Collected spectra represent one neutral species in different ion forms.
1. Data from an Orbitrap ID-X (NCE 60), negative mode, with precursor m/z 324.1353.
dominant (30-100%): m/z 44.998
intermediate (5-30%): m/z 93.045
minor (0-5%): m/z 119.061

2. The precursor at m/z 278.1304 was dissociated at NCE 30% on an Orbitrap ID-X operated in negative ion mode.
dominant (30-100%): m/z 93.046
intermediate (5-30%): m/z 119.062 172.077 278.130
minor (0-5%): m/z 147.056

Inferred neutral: 279.1371 from 324.1353 as [M+HCOO]-; 279.1377 from 278.1304 as [M-H]-
Formula	C17H17N3O
Class	N-alkylindoles
Name	Ramosetron
Smiles	Cn1cc(C(=O)C2CCc3nc[nH]c3C2)c2ccccc21
